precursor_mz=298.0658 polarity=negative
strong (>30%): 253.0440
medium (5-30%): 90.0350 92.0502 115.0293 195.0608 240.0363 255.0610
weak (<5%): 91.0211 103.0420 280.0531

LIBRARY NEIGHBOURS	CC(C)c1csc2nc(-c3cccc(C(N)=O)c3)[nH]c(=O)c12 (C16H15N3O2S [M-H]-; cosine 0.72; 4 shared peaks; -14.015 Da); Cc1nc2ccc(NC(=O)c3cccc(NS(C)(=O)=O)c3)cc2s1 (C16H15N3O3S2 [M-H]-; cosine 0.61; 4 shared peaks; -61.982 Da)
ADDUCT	[M-H]-
FORMULA	C15H13N3O2S
NEUTRAL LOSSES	CHNO (isocyanic acid) to 255.0610, CH3NO (formamide (or NH3 + CO)) to 253.0440
SMILES	Cc1sc2nc(-c3cccc(C(N)=O)c3)[nH]c(=O)c2c1C
INSTRUMENT	Bruker timsTOF Pro 2
COLLISION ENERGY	60 eV
CCS	173.2
